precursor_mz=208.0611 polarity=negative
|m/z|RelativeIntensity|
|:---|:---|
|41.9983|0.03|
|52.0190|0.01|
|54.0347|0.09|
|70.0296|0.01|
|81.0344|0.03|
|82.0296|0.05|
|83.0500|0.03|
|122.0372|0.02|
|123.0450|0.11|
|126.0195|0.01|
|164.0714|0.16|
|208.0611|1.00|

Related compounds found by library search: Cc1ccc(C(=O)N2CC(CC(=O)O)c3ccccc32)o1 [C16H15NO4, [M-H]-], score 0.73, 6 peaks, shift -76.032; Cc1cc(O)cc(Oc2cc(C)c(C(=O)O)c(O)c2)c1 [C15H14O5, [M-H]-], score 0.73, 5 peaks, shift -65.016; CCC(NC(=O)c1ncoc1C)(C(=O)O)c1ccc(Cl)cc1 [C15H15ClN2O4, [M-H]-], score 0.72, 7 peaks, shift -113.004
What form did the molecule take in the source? [M-H]-
Which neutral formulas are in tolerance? C8H13F2NOS (-1.0 ppm), C5H12ClN5O2 (+2.0 ppm), C10H11NO4 (-2.1 ppm), C11H12FNS (+4.4 ppm)
MolecularFormula: C10H11NO4
Do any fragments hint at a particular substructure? 41.9983 = cyanate
Candidate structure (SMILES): o1ccc(C)c1C(=O)NC1(C(=O)O)CC1
Which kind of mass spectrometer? Orbitrap ID-X
Energy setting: NCE 20
